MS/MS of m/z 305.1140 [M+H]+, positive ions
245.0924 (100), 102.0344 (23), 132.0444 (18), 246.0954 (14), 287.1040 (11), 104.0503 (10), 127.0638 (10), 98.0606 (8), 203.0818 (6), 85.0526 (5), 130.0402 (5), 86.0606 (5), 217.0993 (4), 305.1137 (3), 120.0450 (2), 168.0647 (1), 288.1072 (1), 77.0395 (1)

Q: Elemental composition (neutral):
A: C15H16N2O5
Q: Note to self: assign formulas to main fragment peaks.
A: 245.0924 C13H13N2O3+, 132.0444 C8H6NO+, 102.0344 C7H4N+
Q: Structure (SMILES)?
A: N#Cc1ccc(OCC(=O)N2CCOCC2CC(=O)O)cc1
Q: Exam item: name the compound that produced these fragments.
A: 2-{4-[2-(4-cyanophenoxy)acetyl]morpholin-3-yl}acetic acid
Q: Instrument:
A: Bruker timsTOF Pro 2
Q: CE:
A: 20/40/60 eV combined
